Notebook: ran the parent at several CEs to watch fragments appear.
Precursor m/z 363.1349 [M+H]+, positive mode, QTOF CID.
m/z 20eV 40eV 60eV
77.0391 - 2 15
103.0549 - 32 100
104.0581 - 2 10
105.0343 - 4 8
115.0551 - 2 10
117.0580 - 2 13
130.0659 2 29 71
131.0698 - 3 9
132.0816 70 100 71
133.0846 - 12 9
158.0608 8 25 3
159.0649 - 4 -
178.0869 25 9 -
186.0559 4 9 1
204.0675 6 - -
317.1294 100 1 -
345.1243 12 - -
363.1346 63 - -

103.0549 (C8H7+) becomes the base peak at high energy, while 317.1294 (C20H17N2O2+) holds that role at low energy.
Key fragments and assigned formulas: 345.1243 C21H17N2O3+; 317.1294 C20H17N2O2+; 178.0869 C10H12NO2+; 158.0608 C10H8NO+; 132.0816 C9H10N+; 130.0659 C9H8N+; 117.0580 C8H7N+; 115.0551 C9H7+. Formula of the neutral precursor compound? C21H18N2O4. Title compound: 2-[2-(2-phenyl-1,3-oxazol-4-yl)acetyl]-1,2,3,4-tetrahydroisoquinoline-3-carboxylic acid. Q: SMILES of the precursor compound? O=C(O)C1Cc2ccccc2CN1C(=O)Cc1coc(-c2ccccc2)n1.
